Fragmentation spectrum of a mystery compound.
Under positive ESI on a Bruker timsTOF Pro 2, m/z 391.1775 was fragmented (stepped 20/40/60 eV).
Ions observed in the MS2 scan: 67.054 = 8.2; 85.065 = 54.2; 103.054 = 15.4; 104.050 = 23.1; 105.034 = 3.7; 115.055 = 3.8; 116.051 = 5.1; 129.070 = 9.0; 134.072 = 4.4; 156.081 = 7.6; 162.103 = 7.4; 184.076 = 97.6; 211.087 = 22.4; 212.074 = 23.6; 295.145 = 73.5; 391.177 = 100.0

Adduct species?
[M+H]+
Monoisotopic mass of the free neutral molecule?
390.1692
Assign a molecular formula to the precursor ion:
C22H23N4O3+
If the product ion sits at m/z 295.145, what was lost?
C4H4N2O
Determine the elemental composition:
C22H22N4O3
Number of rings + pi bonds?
14
What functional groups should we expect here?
amide; benzene ring
Proposed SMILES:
O=C(c1nc(-c2ccccc2)oc1C1CC1)N(CC1CCCO1)c1ccnnc1
